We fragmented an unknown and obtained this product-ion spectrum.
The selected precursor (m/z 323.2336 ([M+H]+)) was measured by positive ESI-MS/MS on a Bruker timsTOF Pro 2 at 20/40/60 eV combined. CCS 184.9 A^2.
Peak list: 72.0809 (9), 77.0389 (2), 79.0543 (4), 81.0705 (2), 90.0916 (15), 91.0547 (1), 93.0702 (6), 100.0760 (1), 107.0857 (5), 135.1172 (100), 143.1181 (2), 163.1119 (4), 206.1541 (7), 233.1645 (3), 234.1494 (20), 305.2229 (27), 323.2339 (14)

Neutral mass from [M+H]+: 323.2336 - 1.0073 = 322.2263 Da.
Neutral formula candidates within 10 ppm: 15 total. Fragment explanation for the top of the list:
C11H30N8OS 0.0 ppm, 37%
C18H30N2O3 +2.1 ppm, 100%
C13H31ClN6O +4.8 ppm, 36%
C12H31N6O2P +5.3 ppm, 41%
C16H27FN6 -5.6 ppm, 63%
Peak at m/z 305.2229: consistent with C18H29N2O2+ from C18H30N2O3, impossible for C16H27FN6.
Result: C18H30N2O3 explains the most MS/MS signal at +2.1 ppm, RDBE 5.
Fragment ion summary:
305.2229 C18H29N2O2+, loss of water (H2O)
234.1494 C14H20NO2+, loss of C4H11NO
135.1172 C10H15+, loss of C8H16N2O3
90.0916 C4H12NO+, loss of C14H19NO2
72.0809 C4H10N+, loss of C14H21NO3
Candidate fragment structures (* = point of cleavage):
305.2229 *CC(C)(C)NC(=O)C(C)NC(=O)C12CC3CC(CC(C3)C1)C2
234.1494 *C(=O)C(C)NC(=O)C12CC3CC(CC(C3)C1)C2
135.1172 *C12CC3CC(CC(C3)C1)C2
90.0916 *NC(C)(C)CO
We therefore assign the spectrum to CC(NC(=O)C12CC3CC(CC(C3)C1)C2)C(=O)NC(C)(C)CO, a compound of formula C18H30N2O3.
